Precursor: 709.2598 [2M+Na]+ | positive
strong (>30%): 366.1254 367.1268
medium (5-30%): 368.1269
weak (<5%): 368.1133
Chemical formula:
C18H21N3O2S
Instrument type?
Bruker timsTOF Pro 2
Energy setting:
60 eV
Collision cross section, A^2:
263.5
